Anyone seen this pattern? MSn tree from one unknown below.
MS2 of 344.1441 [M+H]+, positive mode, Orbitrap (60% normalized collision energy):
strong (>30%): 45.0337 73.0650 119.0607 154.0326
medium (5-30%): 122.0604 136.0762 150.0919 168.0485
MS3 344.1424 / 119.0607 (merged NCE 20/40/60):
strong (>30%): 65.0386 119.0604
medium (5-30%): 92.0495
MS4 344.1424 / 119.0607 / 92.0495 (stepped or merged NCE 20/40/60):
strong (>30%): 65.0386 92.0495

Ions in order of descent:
C18H22N3O2S+, minus C11H15NO2S gives C7H7N2+, minus CHN gives C6H6N+
What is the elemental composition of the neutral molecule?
C18H21N3O2S
Superclass/class:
Organoheterocyclic compounds > Benzimidazoles
Top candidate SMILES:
COCCCOc1ccnc(CSc2nc3ccccc3[nH]2)c1C
